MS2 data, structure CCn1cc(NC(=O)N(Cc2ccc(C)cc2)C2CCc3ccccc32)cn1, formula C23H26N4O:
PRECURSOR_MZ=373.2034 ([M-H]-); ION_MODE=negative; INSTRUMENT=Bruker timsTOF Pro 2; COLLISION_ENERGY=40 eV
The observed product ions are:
81.0338  0.08, 91.0551  0.11 "C7H7-", 105.0714  0.11 "C8H9-", 107.0126  0.22 "C4HN3O-", 108.0205  1.00 "C4H2N3O-"
109.0409  0.11 "C5H5N2O-", 110.0722  0.32 "C5H8N3-", 115.0543  0.09 "C9H7-", 130.0647  0.15 "C9H8N-", 136.0519  0.19 "C6H6N3O-"
144.0812  0.17 "C10H10N-", 234.1288  0.57 "C17H16N-"
Collision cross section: 203.6
